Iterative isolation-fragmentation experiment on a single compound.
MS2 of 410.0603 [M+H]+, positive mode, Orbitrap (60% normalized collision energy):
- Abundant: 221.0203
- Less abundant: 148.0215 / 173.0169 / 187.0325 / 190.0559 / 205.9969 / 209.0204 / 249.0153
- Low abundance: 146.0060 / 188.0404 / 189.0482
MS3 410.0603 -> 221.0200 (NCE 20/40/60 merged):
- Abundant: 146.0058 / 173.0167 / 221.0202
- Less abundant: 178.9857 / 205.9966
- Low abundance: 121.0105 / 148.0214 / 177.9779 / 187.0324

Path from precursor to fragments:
C18H15F3N3OS2+ -(C8H6F3NO)-> C10H9N2S2+
{"formula": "C18H14F3N3OS2", "smiles": "O=C(CSc1ncnc2sc3c(c12)CCC3)Nc1cccc(C(F)(F)F)c1"}
